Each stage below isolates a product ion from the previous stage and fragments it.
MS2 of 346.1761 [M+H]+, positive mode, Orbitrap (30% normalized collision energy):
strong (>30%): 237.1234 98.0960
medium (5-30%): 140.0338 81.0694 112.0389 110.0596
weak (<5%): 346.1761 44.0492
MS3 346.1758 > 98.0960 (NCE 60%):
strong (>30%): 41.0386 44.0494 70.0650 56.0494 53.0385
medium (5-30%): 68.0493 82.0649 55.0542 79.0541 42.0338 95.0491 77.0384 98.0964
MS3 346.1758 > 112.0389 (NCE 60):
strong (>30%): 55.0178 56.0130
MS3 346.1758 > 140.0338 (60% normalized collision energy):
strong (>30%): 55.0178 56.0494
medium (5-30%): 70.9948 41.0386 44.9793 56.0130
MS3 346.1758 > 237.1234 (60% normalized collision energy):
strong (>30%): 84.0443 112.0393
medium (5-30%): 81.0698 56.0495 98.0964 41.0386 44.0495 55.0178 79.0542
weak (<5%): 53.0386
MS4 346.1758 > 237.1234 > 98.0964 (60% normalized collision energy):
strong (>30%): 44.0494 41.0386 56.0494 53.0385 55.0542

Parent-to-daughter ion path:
C18H24N3O4+ -(C12H12N2O4)-> C6H12N+
C18H24N3O4+ -(C13H18N2O2)-> C5H6NO2+
C18H24N3O4+ -(C12H18N2O)-> C6H6NO3+
C18H24N3O4+ -(C6H7NO)-> C12H17N2O3+ -(C6H5NO3)-> C6H12N+
Question: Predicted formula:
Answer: C18H23N3O4
Question: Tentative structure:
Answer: Cc1cc(OCC2CCCN(C(=O)CN3C(=O)CCC3=O)C2)ccn1
